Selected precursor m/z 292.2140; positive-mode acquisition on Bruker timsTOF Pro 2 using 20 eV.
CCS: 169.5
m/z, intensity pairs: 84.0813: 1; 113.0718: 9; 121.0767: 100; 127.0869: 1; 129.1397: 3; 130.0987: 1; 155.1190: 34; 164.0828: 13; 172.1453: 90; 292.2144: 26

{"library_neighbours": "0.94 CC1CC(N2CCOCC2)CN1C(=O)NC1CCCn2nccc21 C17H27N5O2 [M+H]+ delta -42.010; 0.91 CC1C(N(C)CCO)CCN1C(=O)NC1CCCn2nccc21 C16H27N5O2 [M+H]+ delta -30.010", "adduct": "[M+H]+", "candidate_formulas": "C15H25N5O (+2.8 ppm), C13H30N3O2P (-2.9 ppm), C14H30ClN3O (-3.5 ppm), C15H33NS2 (+4.4 ppm), C12H29N5OS (-8.8 ppm); 7 CHNOPSFCl formulas within 10 ppm", "formula": "C15H25N5O", "rdbe": "6", "smiles": "CC1CN(C(=O)NC2CCCn3nccc32)CC1N(C)C"}
